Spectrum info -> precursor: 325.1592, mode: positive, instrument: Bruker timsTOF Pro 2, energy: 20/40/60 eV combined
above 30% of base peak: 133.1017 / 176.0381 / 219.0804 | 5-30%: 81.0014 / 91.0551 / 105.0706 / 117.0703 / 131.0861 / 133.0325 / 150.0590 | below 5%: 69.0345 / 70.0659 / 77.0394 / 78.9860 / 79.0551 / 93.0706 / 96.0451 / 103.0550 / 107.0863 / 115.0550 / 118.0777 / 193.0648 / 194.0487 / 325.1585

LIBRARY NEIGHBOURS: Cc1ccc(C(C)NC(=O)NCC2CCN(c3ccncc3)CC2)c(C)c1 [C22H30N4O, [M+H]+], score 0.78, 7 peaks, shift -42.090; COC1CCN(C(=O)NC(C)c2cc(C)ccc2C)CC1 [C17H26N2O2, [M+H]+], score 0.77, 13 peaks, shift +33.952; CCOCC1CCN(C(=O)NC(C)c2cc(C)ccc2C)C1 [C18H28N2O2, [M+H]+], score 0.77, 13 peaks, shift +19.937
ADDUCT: [M+H]+
NEUTRAL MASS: 324.1508
FORMULA: C16H24N2O3S
FRAGMENTS: 176.0381 C6H10NO3S+, 150.0590 C5H12NO2S+, 133.1017 C10H13+, 131.0861 C10H11+, 105.0706 C8H9+
DIAGNOSTIC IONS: 91.0551 = benzyl/tropylium
SMILES: Cc1cccc(C)c1C(C)NC(=O)N1CCC(S(C)(=O)=O)C1
NAME: N-[1-(2,6-dimethylphenyl)ethyl]-3-methanesulfonylpyrrolidine-1-carboxamide
